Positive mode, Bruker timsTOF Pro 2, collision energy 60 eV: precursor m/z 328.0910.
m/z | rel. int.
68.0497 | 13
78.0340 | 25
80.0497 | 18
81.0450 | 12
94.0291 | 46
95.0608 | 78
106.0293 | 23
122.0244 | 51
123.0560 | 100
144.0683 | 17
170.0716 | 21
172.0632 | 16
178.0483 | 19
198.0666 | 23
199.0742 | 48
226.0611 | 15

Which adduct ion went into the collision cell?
[M+H]+
Molecular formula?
C14H12F3N3O3
Parent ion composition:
C14H13F3N3O3+
Product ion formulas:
95.0608 C5H7N2+, 94.0291 C5H4NO+, 78.0340 C5H4N+
Assigned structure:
O=C(NCc1ccnc(OCC(F)(F)F)c1)c1cccnc1O
